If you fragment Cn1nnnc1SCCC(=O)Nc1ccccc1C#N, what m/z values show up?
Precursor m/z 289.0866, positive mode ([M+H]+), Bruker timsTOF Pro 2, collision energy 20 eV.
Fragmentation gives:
# m/e,Relative
117.023,13
155.061,4
171.034,86
173.071,100
